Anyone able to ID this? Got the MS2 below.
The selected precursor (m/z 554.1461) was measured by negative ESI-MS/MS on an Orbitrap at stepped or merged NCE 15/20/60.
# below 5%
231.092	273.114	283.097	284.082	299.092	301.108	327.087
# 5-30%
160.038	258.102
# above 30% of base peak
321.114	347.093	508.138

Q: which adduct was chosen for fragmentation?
[M+HCOO]-
Write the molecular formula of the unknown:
C26H19F4N5O2
Structure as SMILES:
Cc1cnc(-c2ccc(-c3ccc(NC(=O)Nc4cccc(C(F)(F)F)c4)cc3F)c3c2C(=O)NC3)[nH]1
